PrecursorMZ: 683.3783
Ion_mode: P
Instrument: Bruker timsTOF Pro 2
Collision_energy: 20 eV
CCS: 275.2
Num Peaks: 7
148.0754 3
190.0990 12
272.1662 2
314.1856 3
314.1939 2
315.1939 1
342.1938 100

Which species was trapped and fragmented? [2M+H]+. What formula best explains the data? C18H23N5O2. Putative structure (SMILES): O=C(NC1CCCC2OCCC12)C(Cc1ccccc1)n1cnnn1.
